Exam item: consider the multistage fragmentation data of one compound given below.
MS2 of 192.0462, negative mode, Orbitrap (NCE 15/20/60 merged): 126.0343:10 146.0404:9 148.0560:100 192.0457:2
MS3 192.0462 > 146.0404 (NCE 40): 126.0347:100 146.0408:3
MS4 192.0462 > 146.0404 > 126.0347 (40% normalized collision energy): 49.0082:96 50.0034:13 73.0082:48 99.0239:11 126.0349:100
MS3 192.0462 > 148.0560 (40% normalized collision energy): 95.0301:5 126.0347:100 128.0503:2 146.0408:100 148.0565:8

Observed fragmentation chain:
C10H7FNO2- -(CH2O2)-> C9H5FN- -(FH)-> C9H4N-
C10H7FNO2- -(CO2)-> C9H7FN-
- Adduct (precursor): [M-H]-
- Which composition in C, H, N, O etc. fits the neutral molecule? C10H8FNO2
- Assigned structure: O=C(O)Cc1c[nH]c2cc(F)ccc12
- What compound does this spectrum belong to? 6-Fluoroindole-3-acetic acid
